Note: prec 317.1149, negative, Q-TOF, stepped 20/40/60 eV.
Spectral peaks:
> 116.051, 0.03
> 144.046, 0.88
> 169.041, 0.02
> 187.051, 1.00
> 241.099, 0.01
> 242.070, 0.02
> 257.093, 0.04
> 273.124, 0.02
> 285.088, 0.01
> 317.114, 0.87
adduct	[M-H]-
neutral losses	C2H4O2 (acetic acid) to 257.093
formula	C16H18N2O5
smiles	COCC(C)(CC(=O)O)NC(=O)c1cc2ccccc2c(=O)[nH]1
name	4-methoxy-3-methyl-3-[(1-oxo-1,2-dihydroisoquinolin-3-yl)formamido]butanoic acid
